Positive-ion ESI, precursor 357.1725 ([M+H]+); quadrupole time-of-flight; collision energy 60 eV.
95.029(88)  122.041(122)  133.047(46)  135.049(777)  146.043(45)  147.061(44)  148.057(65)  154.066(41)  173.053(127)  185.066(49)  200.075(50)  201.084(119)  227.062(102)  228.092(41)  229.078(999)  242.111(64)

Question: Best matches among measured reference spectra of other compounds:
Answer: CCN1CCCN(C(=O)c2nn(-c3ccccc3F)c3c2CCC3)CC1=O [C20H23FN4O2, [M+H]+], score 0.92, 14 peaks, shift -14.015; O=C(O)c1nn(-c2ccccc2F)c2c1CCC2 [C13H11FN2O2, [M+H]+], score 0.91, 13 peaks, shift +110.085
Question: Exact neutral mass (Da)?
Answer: 356.1649
Question: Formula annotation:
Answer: C19H21FN4O2
Question: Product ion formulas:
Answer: 242.111 C14H13FN3+, 229.078 C13H10FN2O+, 227.062 C13H8FN2O+, 201.084 C12H10FN2+, 200.075 C12H9FN2+, 185.066 C12H8FN+, 173.053 C10H6FN2+, 95.029 C6H4F+
Question: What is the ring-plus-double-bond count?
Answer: 11
Question: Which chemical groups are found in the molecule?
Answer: amide, lactam, benzene ring, pyrazole, aryl fluoride
Question: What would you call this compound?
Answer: 4-[1-(2-fluorophenyl)-1H,4H,5H,6H-cyclopenta[c]pyrazole-3-carbonyl]-1-methyl-1,4-diazepan-2-one
Question: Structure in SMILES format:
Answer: CN1CCCN(C(=O)c2nn(-c3ccccc3F)c3c2CCC3)CC1=O
